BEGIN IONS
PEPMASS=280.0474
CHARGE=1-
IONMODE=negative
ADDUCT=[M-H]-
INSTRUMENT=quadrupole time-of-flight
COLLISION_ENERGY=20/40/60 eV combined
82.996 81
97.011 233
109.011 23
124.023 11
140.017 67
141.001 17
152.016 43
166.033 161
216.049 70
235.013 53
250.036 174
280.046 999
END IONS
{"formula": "C13H15NO2S2", "name": "N-[3-hydroxy-1-(thiophen-2-yl)propyl]-4-methylthiophene-3-carboxamide", "smiles": "Cc1cscc1C(=O)NC(CCO)c1cccs1"}
